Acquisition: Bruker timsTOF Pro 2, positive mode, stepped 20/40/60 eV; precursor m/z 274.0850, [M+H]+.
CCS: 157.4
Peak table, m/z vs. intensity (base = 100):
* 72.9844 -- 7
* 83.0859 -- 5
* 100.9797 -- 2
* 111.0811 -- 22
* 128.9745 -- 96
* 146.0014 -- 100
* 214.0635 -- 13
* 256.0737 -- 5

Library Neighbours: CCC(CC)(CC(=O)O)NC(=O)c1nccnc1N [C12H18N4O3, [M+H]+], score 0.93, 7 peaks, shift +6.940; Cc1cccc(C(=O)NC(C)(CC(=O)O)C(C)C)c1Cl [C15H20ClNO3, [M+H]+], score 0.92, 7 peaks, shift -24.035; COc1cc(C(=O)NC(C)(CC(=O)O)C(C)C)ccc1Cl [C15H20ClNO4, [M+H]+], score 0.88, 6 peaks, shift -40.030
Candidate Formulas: C12H16ClNO4 (+3.4 ppm), C14H7N7 (+5.2 ppm), C7H14ClF2N5O2 (-9.8 ppm); 35 CHNOPSFCl formulas within 10 ppm
Formula: C12H16ClNO4
Fragments: 214.0635 C10H13ClNO2+; 146.0014 C5H5ClNO2+; 128.9745 C5H2ClO2+; 111.0811 C7H11O+; 72.9844 C3H2Cl+
Smiles: c1cc(C(=O)NC(CC)(CC)CC(=O)O)oc1Cl
Name: 3-[(5-chlorofuran-2-yl)formamido]-3-ethylpentanoic acid
